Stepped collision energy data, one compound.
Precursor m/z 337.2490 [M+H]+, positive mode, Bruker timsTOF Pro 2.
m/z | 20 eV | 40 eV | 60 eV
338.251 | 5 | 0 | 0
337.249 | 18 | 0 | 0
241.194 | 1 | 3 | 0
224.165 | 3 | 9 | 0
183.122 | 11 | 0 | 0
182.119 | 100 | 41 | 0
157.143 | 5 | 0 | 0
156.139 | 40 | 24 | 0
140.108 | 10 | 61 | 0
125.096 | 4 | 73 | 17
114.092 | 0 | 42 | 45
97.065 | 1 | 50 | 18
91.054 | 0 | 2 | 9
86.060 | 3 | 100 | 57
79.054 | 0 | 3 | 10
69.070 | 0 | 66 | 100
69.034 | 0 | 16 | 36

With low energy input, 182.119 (C10H16NO2+) is the prominent product ion; with high energy input, 69.070 (C5H9+) is.
Question: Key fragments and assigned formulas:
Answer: 182.119 C10H16NO2+, 156.139 C9H18NO+, 140.108 C8H14NO+, 125.096 C8H13O+, 114.092 C6H12NO+, 97.065 C6H9O+, 86.060 C4H8NO+, 69.070 C5H9+
Question: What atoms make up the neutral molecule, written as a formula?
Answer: C19H32N2O3
Question: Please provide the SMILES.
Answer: CC(CC(=O)N(C)C1C2CCOC2C1(C)C)NC(=O)C1CCCC1
